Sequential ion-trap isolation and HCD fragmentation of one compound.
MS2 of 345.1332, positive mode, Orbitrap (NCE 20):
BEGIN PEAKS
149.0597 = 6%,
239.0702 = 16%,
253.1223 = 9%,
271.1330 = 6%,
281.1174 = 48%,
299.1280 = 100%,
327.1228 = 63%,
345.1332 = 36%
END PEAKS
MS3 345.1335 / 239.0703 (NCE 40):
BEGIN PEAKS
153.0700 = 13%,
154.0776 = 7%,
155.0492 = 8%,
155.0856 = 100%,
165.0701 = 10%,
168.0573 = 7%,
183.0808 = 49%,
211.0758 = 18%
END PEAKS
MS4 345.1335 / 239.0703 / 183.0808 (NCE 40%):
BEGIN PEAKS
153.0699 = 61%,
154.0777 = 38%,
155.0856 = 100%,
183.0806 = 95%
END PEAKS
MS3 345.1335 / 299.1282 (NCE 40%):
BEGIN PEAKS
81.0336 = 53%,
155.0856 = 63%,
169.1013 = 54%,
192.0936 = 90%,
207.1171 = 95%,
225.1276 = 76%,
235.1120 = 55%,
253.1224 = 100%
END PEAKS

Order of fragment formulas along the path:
C19H21O6+, minus C4H10O3 gives C15H11O3+, minus C2O2 gives C13H11O+
C19H21O6+, minus CH2O2 gives C18H19O4+
Adduct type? [M+H]+. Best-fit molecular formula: C19H20O6. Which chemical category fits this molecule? Gamma butyrolactones. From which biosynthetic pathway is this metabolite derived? Terpenoids / Diterpenoids / Colensane and Clerodane diterpenoids. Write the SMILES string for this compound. c1cocc1C1CC2(C(=O)O1)C1CCCC3=C1C(OC3=O)C(O)C2C. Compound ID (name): Teucrin A.
